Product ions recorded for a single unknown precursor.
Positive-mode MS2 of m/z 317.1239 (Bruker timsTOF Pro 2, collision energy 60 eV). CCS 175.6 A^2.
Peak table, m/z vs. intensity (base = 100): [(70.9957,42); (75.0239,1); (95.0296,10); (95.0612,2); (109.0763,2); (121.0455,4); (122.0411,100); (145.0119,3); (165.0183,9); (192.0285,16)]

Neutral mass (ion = [M+H]+): 317.1239 - 1.0073 = 316.1166 Da.
For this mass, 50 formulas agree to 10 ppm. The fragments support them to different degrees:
C13H18F2N4OS -1.0 ppm, 100%
C16H17FN4S +2.6 ppm, 100%
C10H19F3N4O2S -4.6 ppm, 95%
C13H15F3N4O2 +6.1 ppm, 95%
Rather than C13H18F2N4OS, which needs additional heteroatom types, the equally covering C16H17FN4S is selected (+2.6 ppm, RDBE 10).
Diagnostic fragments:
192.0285 C10H7FNS+, loss of C6H11N3
95.0296 C6H4F+, loss of C10H14N4S
Annotated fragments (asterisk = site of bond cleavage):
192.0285 *Cc1csc(-c2ccc(F)cc2)n1
95.0296 *c1ccc(F)cc1
Spectrum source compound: Cc1cnn(CCNCc2csc(-c3ccc(F)cc3)n2)c1, C16H17FN4S.
